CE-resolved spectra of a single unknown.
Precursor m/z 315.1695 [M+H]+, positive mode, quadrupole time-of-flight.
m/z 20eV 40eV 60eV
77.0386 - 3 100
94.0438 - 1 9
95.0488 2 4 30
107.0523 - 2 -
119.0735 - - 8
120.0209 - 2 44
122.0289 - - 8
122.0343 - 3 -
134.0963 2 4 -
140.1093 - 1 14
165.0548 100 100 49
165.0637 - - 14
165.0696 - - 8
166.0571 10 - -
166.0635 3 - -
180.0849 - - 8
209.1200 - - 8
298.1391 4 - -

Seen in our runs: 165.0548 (C9H9O3+) tops the low-energy scan, 77.0386 (C6H5+) tops the high-energy scan.
{"fragments": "165.0548 C9H9O3+, 120.0209 C7H4O2+, 95.0488 C6H7O+, 77.0386 C6H5+", "formula": "C18H22N2O3", "smiles": "COc1cc(CNCc2cccc(N(C)C)c2)cc2c1OCO2"}
